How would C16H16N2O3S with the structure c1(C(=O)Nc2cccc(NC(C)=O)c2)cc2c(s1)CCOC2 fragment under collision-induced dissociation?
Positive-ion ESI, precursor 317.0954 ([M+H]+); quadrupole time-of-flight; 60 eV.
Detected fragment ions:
strong (>30%): 109.011 [C6H5S+] 137.006 [C7H5OS+]
medium (5-30%): 167.017 [C8H7O2S+]
weak (<5%): 77.039 [C6H5+] 92.050 [C6H6N+] 111.027 [C6H7S+] 121.011 [C7H5S+] 135.056 [C7H7N2O+] 166.066 167.073 183.092 193.077 211.088 230.052 [C12H10N2OS+]
